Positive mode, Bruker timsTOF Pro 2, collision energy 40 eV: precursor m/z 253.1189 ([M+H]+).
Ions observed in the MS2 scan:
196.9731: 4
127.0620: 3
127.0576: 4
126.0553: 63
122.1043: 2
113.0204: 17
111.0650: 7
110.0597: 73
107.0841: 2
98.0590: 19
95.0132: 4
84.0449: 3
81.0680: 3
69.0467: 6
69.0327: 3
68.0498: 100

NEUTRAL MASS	252.1110
PRECURSOR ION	C12H17N2O4+
FORMULA	C12H16N2O4
GROUPS	carboxylic acid; amide
SMILES	Cc1noc(C)c1CN(C)C(=O)C1CC1C(=O)O
